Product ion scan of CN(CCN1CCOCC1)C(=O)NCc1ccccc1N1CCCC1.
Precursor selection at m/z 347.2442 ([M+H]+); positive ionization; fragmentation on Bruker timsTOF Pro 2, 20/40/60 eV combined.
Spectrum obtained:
# +++ (above 30% of base peak)
160.113	203.118
# ++ (5-30%)
91.055	118.066	145.134	200.140	347.245
# + (below 5%)
113.071	114.092	117.058	148.112	158.097	171.113
CCS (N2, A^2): 181.3
